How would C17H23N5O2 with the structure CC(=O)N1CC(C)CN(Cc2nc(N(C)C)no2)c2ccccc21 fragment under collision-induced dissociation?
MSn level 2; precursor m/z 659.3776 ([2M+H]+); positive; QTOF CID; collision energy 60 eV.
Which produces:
Mz = np.array([175.1241, 217.1348, 174.1160, 173.1082, 146.0847, 133.0772, 131.0601])
height = np.array([100, 65, 8, 7, 4, 4, 2])
ion = ["C11H15N2+", "C13H17N2O+", "C11H14N2+", "C11H13N2+", "C9H10N2+", "C8H9N2+", "C8H7N2+"]
